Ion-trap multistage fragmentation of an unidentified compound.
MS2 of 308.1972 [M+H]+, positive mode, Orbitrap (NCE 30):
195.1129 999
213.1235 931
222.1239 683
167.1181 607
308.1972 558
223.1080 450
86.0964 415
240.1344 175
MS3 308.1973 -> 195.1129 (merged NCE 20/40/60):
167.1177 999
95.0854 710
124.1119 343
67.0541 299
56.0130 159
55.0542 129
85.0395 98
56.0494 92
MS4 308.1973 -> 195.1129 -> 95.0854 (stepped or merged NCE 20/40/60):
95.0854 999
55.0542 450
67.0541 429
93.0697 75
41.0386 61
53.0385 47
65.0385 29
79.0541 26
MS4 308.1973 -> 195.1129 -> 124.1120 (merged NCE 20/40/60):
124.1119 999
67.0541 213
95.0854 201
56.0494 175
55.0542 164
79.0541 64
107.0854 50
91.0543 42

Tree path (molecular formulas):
C16H26N3O3+ -(C6H11NO)-> C10H15N2O2+ -(C3H4N2O2)-> C7H11+
C16H26N3O3+ -(C6H11NO)-> C10H15N2O2+ -(C2HNO2)-> C8H14N+
Q: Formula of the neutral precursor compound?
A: C16H25N3O3
Q: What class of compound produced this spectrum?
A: Amino acids, peptides, and analogues
Q: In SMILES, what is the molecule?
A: O=C1N(CC(=O)NC2CCCC2)C(=O)NC12CCCCC2C
Q: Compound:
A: N-cyclopentyl-2-(6-methyl-2,4-dioxo-1,3-diazaspiro(4.5)decan-3-yl)acetamide
